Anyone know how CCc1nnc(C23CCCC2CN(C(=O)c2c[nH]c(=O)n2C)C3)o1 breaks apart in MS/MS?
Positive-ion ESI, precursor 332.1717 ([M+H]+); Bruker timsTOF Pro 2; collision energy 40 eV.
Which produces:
+++ (>30%):
125.035; 208.145
++ (5-30%):
93.070; 97.040; 165.104; 178.103; 179.119; 234.125
Ion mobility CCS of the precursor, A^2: 179.8
